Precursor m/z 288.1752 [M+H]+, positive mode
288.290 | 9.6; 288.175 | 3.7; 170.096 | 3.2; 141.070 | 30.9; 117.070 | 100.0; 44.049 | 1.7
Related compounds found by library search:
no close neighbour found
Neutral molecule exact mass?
287.1674
What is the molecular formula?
C21H21N
Which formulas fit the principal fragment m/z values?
170.096 C12H12N+, 141.070 C11H9+, 117.070 C9H9+
What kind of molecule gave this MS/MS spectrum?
Benzenoids > Naphthalenes
Give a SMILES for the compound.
CN(CC=Cc1ccccc1)Cc1cccc2ccccc12
Common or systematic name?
Naftifine
Which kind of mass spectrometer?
Orbitrap ID-X
Energy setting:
NCE 20%
